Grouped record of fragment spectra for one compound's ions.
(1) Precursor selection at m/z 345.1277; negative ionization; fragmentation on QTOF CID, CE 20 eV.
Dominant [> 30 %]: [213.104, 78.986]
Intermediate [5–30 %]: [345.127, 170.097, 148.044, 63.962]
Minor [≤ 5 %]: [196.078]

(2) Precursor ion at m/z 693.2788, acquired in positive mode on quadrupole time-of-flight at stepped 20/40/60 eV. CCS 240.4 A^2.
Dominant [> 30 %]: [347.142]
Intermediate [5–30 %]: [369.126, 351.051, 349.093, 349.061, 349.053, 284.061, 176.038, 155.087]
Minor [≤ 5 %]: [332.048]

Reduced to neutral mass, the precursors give 346.1350 from 345.1277 as [M-H]-, 346.1358 from 693.2788 as [2M+H]+.
{"formula": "C18H22N2O3S", "fragments": "from the [M-H]- precursor, 213.104 C13H13N2O-; 170.097 C12H12N-; 148.044 C5H10NO2S-; 78.986 CH3O2S-; 63.962 O2S-", "smiles": "CC(NC(=O)N1CCC(S(C)(=O)=O)C1)c1ccc2ccccc2c1", "name": "3-methanesulfonyl-N-[1-(naphthalen-2-yl)ethyl]pyrrolidine-1-carboxamide"}
